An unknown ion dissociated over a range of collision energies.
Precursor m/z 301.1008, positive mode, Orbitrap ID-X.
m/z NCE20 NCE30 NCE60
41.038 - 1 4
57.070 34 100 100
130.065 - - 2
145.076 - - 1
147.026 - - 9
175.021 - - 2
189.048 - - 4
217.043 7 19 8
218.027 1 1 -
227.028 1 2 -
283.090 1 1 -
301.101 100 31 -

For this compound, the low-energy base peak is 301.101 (C16H17N2O2S+) and the high-energy base peak is 57.070 (C4H9+).
1. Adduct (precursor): [M+H]+
2. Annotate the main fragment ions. 217.043 C11H9N2OS+; 57.070 C4H9+
3. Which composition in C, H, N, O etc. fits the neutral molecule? C16H16N2O2S
4. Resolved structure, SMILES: CC(C)(C)C(=O)Nc1nc(-c2cc3ccccc3o2)cs1
